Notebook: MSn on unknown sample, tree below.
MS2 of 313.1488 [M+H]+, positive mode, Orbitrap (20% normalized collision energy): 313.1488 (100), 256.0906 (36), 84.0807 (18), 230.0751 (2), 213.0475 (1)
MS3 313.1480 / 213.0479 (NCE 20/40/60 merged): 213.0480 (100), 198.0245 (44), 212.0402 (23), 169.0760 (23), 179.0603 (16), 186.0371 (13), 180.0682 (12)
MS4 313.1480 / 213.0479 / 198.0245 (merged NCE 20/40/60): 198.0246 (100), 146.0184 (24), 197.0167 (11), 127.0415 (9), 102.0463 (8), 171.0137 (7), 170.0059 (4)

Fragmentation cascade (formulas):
C17H21N4S+, minus C5H12N2 gives C12H9N2S+, minus CH3 gives C11H6N2S+
Question: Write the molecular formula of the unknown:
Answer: C17H20N4S
Question: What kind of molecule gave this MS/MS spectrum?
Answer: Benzodiazepines
Question: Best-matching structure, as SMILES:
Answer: Cc1cc2c(s1)Nc1ccccc1N=C2N1CCN(C)CC1
Question: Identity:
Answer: olanzapine
